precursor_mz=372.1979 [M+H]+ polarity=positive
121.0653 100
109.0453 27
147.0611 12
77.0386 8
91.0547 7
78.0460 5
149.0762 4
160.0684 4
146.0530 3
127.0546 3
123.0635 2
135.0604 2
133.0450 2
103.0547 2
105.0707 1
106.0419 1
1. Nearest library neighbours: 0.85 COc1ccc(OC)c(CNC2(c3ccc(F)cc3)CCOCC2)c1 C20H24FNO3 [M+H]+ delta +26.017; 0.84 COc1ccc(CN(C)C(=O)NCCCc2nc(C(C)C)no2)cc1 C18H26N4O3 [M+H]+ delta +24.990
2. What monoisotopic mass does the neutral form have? 371.1897
3. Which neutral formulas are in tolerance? C22H26FNO3 (+2.6 ppm), C12H24F3N7O3 (+3.6 ppm), C13H31FN5O2PS (-3.7 ppm), C19H30FNO3S (-6.5 ppm), C12H30ClN7O2S (+9.7 ppm); 51 CHNOPSFCl formulas within 10 ppm
4. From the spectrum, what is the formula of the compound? C22H26FNO3
5. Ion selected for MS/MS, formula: C22H27FNO3+
6. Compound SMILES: COc1ccc(CCC(=O)NCC2(c3cccc(F)c3)CCOCC2)cc1
7. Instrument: Bruker timsTOF Pro 2
8. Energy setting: 60 eV
9. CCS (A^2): 187.7
